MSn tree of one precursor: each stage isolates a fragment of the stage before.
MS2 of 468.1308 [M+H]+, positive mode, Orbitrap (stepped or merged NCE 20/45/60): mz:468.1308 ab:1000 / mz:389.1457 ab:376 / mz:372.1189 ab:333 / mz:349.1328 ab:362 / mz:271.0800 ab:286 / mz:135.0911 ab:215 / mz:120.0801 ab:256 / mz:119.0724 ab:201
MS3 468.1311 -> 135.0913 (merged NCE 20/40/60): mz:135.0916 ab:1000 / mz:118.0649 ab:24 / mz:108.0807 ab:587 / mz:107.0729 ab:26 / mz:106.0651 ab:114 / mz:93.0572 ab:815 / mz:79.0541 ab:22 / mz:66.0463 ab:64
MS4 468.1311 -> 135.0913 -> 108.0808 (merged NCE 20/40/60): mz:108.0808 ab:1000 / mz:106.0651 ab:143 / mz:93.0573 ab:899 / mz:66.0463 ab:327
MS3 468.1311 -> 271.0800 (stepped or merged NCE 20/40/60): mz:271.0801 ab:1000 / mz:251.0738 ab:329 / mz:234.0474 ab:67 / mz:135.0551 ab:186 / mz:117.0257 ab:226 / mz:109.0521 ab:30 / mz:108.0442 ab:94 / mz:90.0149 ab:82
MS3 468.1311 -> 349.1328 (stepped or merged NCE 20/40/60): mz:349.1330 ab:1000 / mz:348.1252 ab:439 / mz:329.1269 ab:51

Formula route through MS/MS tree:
C20H21F3N5O3S+ -(C12H10F3N3O3S)-> C8H11N2+ -(CHN)-> C7H10N+
C20H21F3N5O3S+ -(C9H11NO2S)-> C11H10F3N4O+
FORMULA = C20H20F3N5O3S
SMILES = CN(c1cccc(CNc2nc(Nc3ccc(O)cc3)ncc2C(F)(F)F)c1)S(C)(=O)=O
